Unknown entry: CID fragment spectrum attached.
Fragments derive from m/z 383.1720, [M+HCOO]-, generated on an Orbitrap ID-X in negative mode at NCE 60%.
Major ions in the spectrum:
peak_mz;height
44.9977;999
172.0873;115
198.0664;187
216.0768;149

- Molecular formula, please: C19H22N4O2
- List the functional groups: amide, benzene ring, pyrazole
- Tentative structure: Cn1c(=O)c2ccnn2c2ccc(C(=O)NC3CCCCCC3)cc21
- Structure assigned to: N-CYCLOHEPTYL-5-METHYL-4-OXO-4H,5H-PYRAZOLO[1,5-A]QUINOXALINE-7-CARBOXAMIDE
